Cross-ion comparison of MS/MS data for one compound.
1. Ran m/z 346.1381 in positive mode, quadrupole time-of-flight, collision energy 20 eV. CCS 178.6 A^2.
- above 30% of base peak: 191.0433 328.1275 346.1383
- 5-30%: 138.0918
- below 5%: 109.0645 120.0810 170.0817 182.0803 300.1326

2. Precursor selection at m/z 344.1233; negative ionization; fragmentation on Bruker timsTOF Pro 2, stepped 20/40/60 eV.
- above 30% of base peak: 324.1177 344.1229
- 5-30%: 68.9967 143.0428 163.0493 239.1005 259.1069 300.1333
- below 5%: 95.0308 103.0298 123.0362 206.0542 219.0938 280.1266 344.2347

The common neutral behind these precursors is 345.1308 from 346.1381 as [M+H]+; 345.1306 from 344.1233 as [M-H]-.
What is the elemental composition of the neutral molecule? C15H18F3N3O3
Main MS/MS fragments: from the [M-H]- precursor, 324.1177 C15H16F2N3O3-; 300.1333 C14H17F3N3O-; 259.1069 C12H14F3N2O-; 239.1005 C12H13F2N2O-; 163.0493 C6H6F3N2-
Resolved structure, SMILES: Cc1nn(CC(F)(F)F)cc1C(=O)N1CCC2(CC1)CC2C(=O)O
